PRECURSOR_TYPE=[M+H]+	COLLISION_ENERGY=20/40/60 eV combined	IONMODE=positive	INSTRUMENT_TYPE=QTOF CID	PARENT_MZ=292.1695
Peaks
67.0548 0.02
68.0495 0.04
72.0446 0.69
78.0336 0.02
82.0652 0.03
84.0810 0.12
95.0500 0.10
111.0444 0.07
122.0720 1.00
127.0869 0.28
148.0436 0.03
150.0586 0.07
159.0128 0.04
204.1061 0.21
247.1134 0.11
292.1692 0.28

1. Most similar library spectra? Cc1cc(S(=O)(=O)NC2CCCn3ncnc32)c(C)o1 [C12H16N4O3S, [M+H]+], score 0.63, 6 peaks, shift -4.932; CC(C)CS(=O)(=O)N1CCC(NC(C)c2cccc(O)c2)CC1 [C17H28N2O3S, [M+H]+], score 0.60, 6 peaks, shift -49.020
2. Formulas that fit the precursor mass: C12H25N3O3S (+1.9 ppm), C14H23F2NO3 (-8.2 ppm), C12H22FN3O4 (+9.6 ppm); 14 CHNOPSFCl formulas within 10 ppm
3. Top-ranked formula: C12H25N3O3S
4. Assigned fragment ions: 247.1134 C10H19N2O3S+, 204.1061 C9H18NO2S+, 150.0586 C5H12NO2S+, 127.0869 C6H11N2O+, 122.0720 C6H8N3+, 95.0500 C6H7O+, 84.0810 C5H10N+, 72.0446 C3H6NO+
5. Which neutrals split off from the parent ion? C2H7N (dimethylamine or ethylamine) to 247.1134
6. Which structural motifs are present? sulfonamide; urea; piperidine
7. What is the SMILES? CC(C)CS(=O)(=O)N1CCC(NC(=O)N(C)C)CC1
